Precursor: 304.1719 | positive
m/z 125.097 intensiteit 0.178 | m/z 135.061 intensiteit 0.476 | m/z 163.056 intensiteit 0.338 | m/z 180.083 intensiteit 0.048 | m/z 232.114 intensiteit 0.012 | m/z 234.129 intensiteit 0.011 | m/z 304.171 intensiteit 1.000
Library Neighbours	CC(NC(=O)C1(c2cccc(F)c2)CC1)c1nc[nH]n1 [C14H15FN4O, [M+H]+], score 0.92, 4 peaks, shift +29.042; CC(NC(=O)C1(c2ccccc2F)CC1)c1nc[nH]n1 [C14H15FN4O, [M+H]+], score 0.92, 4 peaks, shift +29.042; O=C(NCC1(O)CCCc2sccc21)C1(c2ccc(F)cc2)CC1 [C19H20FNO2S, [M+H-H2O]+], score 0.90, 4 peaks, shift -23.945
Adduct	[M+H]+
Candidate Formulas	C11H22FN7S (+1.6 ppm), C9H24F2N5O2P (+3.5 ppm), C18H22FNO2 (+3.8 ppm); 18 CHNOPSFCl formulas within 10 ppm
Formula	C18H22FNO2
Fragments	180.083 C10H11FNO+; 163.056 C10H8FO+; 135.061 C9H8F+; 125.097 C8H13O+
Name	N-{7,7-dimethyl-2-oxabicyclo[3.2.0]heptan-6-yl}-1-(3-fluorophenyl)cyclopropane-1-carboxamide
Smiles	c1ccc(F)cc1C1(C(=O)NC2C3CCOC3C2(C)C)CC1
Instrument	Bruker timsTOF Pro 2
Collision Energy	20 eV
